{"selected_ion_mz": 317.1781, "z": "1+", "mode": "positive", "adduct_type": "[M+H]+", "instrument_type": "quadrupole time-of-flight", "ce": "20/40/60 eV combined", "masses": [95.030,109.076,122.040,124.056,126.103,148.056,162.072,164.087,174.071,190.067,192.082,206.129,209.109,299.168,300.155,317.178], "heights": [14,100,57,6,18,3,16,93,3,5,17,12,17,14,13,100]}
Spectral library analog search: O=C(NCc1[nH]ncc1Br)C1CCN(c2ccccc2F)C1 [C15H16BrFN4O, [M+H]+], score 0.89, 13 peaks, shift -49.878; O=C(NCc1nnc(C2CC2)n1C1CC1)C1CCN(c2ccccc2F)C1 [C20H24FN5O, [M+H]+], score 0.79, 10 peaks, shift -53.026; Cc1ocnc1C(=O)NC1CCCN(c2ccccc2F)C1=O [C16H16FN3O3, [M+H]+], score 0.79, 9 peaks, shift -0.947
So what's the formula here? C17H21FN4O
Can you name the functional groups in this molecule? amide, aniline nitrogen, benzene ring, pyrrolidine, pyrazole, aryl fluoride
SMILES: CCc1cc(CNC(=O)C2CCN(c3ccccc3F)C2)[nH]n1
